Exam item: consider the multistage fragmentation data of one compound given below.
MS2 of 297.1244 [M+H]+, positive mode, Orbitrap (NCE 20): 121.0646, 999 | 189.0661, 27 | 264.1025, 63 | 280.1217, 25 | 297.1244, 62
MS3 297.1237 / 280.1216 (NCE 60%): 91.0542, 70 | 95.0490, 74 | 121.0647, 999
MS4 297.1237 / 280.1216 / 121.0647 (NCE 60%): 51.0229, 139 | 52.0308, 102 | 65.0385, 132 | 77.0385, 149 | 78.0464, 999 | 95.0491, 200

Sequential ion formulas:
C17H17N2O3+, minus HO gives C17H16N2O2+, minus C9H7N2O gives C8H9O+
1. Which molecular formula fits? C17H16N2O3
2. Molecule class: Indolecarboxylic acids and derivatives
3. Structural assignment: COc1ccc(Cn2ccc3ccc(C(=O)NO)cc32)cc1
